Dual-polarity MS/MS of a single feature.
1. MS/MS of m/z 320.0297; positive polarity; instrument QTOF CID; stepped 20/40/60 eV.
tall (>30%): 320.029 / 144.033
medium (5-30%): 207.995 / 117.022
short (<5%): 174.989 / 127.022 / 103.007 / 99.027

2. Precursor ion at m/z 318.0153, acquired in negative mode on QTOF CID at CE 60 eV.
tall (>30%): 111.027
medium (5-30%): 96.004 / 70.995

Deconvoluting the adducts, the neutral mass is 319.0224 from 320.0297 as [M+H]+, 319.0226 from 318.0153 as [M-H]-.
1. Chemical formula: C11H14ClN3O2S2
2. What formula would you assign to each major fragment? from the [M-H]- precursor, 111.027 C6H7S-, 96.004 C5H4S-
3. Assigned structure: Cc1cc(S(=O)(=O)Nc2c(Cl)c(C)nn2C)sc1C
